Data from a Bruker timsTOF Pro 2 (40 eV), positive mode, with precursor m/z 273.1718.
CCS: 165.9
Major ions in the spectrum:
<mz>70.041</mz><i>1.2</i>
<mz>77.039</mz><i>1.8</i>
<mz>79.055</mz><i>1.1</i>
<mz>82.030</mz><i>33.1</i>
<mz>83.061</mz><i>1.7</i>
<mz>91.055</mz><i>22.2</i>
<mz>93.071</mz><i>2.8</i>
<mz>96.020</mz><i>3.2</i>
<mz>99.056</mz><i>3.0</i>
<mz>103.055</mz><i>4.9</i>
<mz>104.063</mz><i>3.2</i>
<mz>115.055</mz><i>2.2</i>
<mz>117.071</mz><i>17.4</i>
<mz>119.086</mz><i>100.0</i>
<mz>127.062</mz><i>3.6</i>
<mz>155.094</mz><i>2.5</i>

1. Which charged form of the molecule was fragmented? [M+H]+
2. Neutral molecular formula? C15H20N4O
3. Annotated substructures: amide, benzene ring
4. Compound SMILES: CCn1nncc1C(=O)N(C)C(C)c1ccc(C)cc1
